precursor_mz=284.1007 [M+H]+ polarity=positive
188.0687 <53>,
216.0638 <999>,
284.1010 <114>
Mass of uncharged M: 283.0932. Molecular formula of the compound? C13H12F3N3O. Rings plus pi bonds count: 8. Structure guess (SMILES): O=C(NCC(F)(F)F)c1ccc(Cn2cccn2)cc1. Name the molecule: 4-[(1H-pyrazol-1-yl)methyl]-N-(2,2,2-trifluoroethyl)benzamide. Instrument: Bruker timsTOF Pro 2. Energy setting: 20 eV. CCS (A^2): 167.7.
